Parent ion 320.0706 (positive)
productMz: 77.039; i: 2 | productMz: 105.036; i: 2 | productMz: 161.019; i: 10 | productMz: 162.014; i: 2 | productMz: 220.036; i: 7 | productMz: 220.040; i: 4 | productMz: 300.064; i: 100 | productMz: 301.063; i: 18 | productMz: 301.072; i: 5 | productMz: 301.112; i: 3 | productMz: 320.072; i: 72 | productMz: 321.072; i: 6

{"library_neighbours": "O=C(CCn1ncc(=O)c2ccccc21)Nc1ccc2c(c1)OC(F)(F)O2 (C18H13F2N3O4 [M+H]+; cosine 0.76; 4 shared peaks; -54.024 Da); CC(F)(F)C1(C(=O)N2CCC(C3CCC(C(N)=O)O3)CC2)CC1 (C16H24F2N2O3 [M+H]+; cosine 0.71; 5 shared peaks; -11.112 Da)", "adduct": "[M+Na]+", "neutral_mass": "297.0813", "formula": "C14H13F2NO4", "neutral_losses": "FH (hydrogen fluoride) to 300.064", "name": "N-[3-(difluoromethoxy)phenyl]-5-(methoxymethyl)furan-2-carboxamide", "smiles": "COCc1ccc(C(=O)Nc2cccc(OC(F)F)c2)o1", "instrument": "Bruker timsTOF Pro 2", "collision_energy": "20 eV", "ccs": "176.4"}
